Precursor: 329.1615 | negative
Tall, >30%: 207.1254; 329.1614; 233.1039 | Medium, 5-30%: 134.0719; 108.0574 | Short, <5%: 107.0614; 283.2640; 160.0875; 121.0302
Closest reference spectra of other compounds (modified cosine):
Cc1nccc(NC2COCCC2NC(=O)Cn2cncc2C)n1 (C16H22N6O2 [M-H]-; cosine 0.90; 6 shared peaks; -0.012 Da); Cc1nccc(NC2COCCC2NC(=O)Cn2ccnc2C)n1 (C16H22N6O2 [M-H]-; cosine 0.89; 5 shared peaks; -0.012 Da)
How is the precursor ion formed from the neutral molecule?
[M-H]-
Which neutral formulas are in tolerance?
C9H26N6O5S (+0.7 ppm), C17H22N4O3 (-1.3 ppm), C10H27FN6OS2 (+4.8 ppm); 40 CHNOPSFCl formulas within 10 ppm
Determine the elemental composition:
C17H22N4O3
Give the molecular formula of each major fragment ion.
233.1039 C11H13N4O2-; 207.1254 C10H15N4O-; 134.0719 C7H8N3-
Which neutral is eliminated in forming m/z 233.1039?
C6H8O
Proposed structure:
Cc1nccc(NC2COCCC2NC(=O)Cc2occc2C)n1
Which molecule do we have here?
2-(3-methylfuran-2-yl)-N-[(3S,4S)-3-[(2-methylpyrimidin-4-yl)amino]oxan-4-yl]acetamide
MS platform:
Bruker timsTOF Pro 2
Collision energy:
20/40/60 eV combined
CCS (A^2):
190.5
